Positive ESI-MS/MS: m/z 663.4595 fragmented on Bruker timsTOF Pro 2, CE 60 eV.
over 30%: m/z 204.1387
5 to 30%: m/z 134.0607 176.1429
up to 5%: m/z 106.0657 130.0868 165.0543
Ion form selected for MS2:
[2M+H]+
Q: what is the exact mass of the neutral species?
331.2260
Formula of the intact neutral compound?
C19H29N3O2
Peak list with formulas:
204.1387 C13H18NO+, 176.1429 C12H18N+, 134.0607 C8H8NO+
Key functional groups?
amide, lactam, aniline nitrogen, benzene ring
Structure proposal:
Cc1c(NC(C)C(C)C)cccc1C(=O)NC1CCC(=O)N(C)C1
